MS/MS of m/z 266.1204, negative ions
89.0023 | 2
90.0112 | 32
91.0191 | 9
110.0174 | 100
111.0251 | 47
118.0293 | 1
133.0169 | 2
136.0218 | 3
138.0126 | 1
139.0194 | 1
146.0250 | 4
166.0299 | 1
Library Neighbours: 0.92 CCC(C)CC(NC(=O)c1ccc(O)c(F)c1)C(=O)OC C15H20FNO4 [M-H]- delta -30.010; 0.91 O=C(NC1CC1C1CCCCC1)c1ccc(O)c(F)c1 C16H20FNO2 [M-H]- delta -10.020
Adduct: [M-H]-
Candidate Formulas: C14H18FNO3 (+2.3 ppm), C9H22ClN5S (-2.9 ppm), C12H20F3NS (+3.1 ppm), C17H17NO2 (+6.5 ppm); 16 CHNOPSFCl formulas within 10 ppm
Formula: C14H18FNO3
Fragments: 146.0250 C8H4NO2-; 111.0251 C6H4FO-; 110.0174 C6H3FO-; 91.0191 C6H3O-; 90.0112 C6H2O-
Rdbe: 6
Smiles: c1(O)ccc(C(=O)N(C)C2CCC(O)CC2)c(F)c1
Instrument: Bruker timsTOF Pro 2
Collision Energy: 60 eV
Ccs: 165.9
